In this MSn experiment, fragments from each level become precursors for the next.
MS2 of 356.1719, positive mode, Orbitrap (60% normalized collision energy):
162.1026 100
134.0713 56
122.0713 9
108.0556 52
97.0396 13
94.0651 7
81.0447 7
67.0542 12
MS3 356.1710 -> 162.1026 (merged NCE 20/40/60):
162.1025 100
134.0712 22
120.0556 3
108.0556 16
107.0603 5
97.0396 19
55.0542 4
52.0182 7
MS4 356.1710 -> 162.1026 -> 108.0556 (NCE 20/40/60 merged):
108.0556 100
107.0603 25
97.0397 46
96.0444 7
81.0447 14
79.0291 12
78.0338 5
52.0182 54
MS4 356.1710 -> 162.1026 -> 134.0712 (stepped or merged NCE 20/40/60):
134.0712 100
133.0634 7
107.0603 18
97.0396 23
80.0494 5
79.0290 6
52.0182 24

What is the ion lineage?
C18H22N5O3+ -(C9H10N2O3)-> C9H12N3+ -(C4H6)-> C5H6N3+
C18H22N5O3+ -(C9H10N2O3)-> C9H12N3+ -(C2H4)-> C7H8N3+
Precursor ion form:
[M+H]+
Assigned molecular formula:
C18H21N5O3
Output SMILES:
COC(=O)Nc1ccc(NC(=O)C2CCCN(c3cnccn3)C2)cc1
